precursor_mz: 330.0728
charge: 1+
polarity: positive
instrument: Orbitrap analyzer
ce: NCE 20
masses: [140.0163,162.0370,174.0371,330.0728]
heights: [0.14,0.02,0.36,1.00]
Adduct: [M+H]+
Formula: C16H15N3OS2
Fragments: 174.0371 C10H8NS+, 140.0163 C6H6NOS+
Smiles: Cc1nc(C)c(C(=O)NCc2cccnc2-c2cccs2)s1
